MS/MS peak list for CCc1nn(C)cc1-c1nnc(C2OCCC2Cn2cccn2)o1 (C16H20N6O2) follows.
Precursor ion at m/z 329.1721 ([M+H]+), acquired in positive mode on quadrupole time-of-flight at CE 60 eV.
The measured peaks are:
83.0493 (100), 81.0449 (21), 134.0715 (18), 137.0713 (15), 136.0872 (12), 120.0555 (12), 135.0794 (7), 68.0497 (6), 78.0338 (6), 109.0761 (5), 80.0495 (4), 108.0558 (4)
Collision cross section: 181.1
